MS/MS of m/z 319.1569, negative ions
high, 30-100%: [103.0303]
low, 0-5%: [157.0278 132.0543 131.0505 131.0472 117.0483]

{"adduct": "[M-H]-", "formula": "C19H20N4O", "smiles": "CN(CC(=O)NCC1(c2ccccc2)CC1)c1ccc(C#N)cn1", "instrument": "Bruker timsTOF Pro 2", "collision_energy": "60 eV", "ccs": "180.1"}
